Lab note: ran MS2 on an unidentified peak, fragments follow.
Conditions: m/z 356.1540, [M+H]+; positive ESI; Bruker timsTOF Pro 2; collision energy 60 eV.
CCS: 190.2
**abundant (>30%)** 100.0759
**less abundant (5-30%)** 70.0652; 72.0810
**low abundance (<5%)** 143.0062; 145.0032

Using [M+H]+, the arithmetic 356.1540 - 1.0073 gives 355.1467 Da for M.
Candidate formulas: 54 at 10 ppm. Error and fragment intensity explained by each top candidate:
C17H23ClFN3O2 +1.2 ppm, 99%
C15H19F2N5O3 +3.2 ppm, 100%
C13H21F4N5S +3.8 ppm, 100%
C19H22N3O2P +5.0 ppm, 100%
C14H29NO5S2 -5.6 ppm, 100%
Spectrum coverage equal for C17H23ClFN3O2 and C15H19F2N5O3. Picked C17H23ClFN3O2, +1.2 ppm, RDBE 7.
How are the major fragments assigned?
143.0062 C7H5ClF+, loss of C10H19N3O2
100.0759 C5H10NO+, loss of C12H14ClFN2O; methylene-morpholinium
72.0810 C4H10N+, loss of C13H14ClFN2O2
70.0652 C4H8N+, loss of C13H16ClFN2O2
Q: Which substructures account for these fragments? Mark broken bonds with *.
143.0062 *Cc1ccc(F)cc1Cl
100.0759 *CN1CCOCC1
The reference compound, O=C(CN1CCOCC1)N1CCN(Cc2ccc(F)cc2Cl)CC1, has the formula C17H23ClFN3O2.
